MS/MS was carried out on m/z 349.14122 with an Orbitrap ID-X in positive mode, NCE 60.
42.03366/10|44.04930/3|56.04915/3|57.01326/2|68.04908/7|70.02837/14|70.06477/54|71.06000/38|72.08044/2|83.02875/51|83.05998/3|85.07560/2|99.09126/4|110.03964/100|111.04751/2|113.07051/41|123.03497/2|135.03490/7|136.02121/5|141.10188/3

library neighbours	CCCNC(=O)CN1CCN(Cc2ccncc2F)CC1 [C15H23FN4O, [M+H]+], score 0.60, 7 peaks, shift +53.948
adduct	[M+H]+
candidate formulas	C15H17FN6O3 (-1.9 ppm), C10H26ClN4O5P (+2.9 ppm), C14H24N2O6S (-4.5 ppm); 45 CHNOPSFCl formulas within 5 ppm
formula	C15H17FN6O3
fragments	113.07051 C5H9N2O+; 99.09126 C5H11N2+; 70.06477 C4H8N+; 70.02837 C3H4NO+; 68.04908 C4H6N+; 56.04915 C3H6N+; 44.04930 C2H6N+; 42.03366 C2H4N+
groups	amide, carbamate, benzene ring, piperazine, aryl fluoride
smiles	C(=O)(OCC)N1CCN(C(=O)c2nnn(-c3ccc(F)cc3)n2)CC1
